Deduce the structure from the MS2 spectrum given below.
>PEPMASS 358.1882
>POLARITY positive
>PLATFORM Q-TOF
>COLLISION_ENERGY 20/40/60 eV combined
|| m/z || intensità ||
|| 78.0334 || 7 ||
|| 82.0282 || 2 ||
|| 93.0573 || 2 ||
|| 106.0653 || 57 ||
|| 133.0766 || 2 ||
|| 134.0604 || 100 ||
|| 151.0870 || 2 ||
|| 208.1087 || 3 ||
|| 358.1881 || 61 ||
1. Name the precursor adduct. [M+H]+
2. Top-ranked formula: C18H23N5O3
3. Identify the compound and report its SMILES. Cn1c(N2CCC(NC(=O)CCc3ccccn3)C2)cc(=O)n(C)c1=O
